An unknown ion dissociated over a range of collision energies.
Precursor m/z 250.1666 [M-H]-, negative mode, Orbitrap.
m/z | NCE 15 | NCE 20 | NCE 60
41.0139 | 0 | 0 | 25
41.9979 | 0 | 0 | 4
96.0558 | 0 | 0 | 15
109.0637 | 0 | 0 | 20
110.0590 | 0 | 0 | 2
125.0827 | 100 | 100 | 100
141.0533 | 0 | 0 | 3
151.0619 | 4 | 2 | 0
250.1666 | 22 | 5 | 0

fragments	125.0827 C5H9N4-; 41.0139 CHN2-
formula	C12H21N5O
smiles	CCc1n[nH]c(CNC(=O)NC2(C)CCCC2)n1
